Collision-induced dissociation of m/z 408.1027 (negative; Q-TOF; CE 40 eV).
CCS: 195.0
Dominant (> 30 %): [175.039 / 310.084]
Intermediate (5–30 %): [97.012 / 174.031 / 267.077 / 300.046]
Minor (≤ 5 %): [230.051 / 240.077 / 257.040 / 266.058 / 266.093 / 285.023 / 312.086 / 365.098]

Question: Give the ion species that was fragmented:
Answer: [M-H]-
Question: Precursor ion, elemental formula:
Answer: C21H18N3O4S-
Question: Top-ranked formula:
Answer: C21H19N3O4S
Question: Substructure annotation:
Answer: ester; aniline nitrogen; benzene ring; thiophene; pyrimidine
Question: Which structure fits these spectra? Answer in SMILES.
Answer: CC1=C(C(=O)OCc2ccccc2)C(c2ccc(C)s2)c2c([nH]c(=O)[nH]c2=O)N1
